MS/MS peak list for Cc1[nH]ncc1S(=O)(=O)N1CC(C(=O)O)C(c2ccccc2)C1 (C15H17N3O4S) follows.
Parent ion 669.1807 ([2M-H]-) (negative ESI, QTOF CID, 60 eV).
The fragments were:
(334.087 7%)(C15H16N3O4S-)  (290.097 10%)(C14H16N3O2S-)
(172.018 100%)(C5H6N3O2S-)  (160.018 8%)(C4H6N3O2S-)
(117.071 14%)(C9H9-)  (77.964 4%)(NO2S-)
CCS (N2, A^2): 252.6
